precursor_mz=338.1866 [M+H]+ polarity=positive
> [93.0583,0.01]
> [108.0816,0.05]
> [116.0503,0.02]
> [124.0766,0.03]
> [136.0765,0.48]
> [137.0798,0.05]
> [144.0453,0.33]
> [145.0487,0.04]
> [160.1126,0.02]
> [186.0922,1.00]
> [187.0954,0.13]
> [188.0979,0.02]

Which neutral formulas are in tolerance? C11H25FN7O2P (+0.6 ppm), C20H23N3O2 (+0.9 ppm), C14H25F2N3O4 (-5.9 ppm); 30 CHNOPSFCl formulas within 10 ppm
Formula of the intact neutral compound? C20H23N3O2
Annotated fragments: 186.0922 C12H12NO+; 144.0453 C9H6NO+; 136.0765 C8H10NO+
Structure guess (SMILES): CCCn1cc(C(=O)NCc2c(C)cc(C)[nH]c2=O)c2ccccc21
Which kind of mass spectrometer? Bruker timsTOF Pro 2
Energy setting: 40 eV
Collision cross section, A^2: 186.8
